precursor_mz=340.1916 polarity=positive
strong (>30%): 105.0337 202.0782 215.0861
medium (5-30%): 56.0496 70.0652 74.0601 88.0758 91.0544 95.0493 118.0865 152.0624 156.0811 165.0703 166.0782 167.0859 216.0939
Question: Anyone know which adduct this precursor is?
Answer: [M+H]+
Question: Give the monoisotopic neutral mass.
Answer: 339.1834
Question: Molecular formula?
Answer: C21H25NO3
Question: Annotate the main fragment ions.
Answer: 215.0861 C17H11+, 202.0782 C16H10+, 167.0859 C13H11+, 118.0865 C5H12NO2+, 105.0337 C7H5O+
Question: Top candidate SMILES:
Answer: OCCN(CC#CCC(O)(c1ccccc1)c1ccccc1)CCO
Question: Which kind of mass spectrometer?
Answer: Orbitrap ID-X
Question: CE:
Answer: NCE 60
